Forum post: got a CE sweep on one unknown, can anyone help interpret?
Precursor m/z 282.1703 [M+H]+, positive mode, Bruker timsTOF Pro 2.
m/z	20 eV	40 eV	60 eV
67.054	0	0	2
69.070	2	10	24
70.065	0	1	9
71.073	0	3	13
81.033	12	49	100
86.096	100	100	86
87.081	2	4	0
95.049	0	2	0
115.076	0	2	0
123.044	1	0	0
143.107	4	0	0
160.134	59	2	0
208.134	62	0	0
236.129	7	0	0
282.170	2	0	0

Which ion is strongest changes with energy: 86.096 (C5H12N+) at the low end, 81.033 (C5H5O+) at the high end.
FORMULA	C15H23NO4
SMILES	CCOC(=O)C(C)(NC(=O)CCc1ccco1)C(C)C
